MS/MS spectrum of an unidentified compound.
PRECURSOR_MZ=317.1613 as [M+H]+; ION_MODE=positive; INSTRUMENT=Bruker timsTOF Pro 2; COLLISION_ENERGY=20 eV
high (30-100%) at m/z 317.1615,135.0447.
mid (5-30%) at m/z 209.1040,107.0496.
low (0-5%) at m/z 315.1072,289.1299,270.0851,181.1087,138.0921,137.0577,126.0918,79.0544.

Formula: C16H20N4O3
Smiles: COC1CN(C(=O)c2ccoc2C2CC2)CC1c1cn(C)nn1
